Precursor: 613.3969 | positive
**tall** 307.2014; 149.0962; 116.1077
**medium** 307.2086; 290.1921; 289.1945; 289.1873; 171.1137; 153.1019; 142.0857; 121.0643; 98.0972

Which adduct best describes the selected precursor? [2M+H]+. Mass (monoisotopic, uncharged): 306.1943. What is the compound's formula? C17H26N2O3. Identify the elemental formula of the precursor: C34H53N4O6+. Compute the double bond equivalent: 6. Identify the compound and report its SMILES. Cc1cc(CNC(=O)NCC2CCCC2O)ccc1OCC. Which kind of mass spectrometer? Bruker timsTOF Pro 2. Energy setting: 40 eV. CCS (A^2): 257.6.
